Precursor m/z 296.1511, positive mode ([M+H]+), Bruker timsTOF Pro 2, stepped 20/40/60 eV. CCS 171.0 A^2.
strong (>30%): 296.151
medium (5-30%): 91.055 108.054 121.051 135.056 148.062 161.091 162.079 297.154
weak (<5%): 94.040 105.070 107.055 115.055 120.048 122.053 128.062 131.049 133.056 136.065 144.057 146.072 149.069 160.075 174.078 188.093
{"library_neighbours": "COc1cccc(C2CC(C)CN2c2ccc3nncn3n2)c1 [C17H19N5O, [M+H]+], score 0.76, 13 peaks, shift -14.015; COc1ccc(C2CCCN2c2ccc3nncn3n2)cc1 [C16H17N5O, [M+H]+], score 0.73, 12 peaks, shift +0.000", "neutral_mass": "295.1433", "formula": "C16H17N5O", "precursor_ion": "C16H18N5O+", "smiles": "COc1ccccc1C1CCCN1c1ccc2nncn2n1", "name": "2-(2-methoxyphenyl)-1-{[1,2,4]triazolo[4,3-b]pyridazin-6-yl}pyrrolidine"}
